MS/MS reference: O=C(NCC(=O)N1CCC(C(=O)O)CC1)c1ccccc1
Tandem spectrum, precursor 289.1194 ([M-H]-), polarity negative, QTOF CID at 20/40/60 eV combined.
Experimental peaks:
116.0500/0.05 = C8H6N-
128.0714/0.70 = C6H10NO2-
160.0406/0.29 = C9H6NO2-
177.0666/0.07 = C9H9N2O2-
245.1295/0.24 = C14H17N2O2-
289.1195/1.00 = C15H17N2O4-
Collision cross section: 167.3
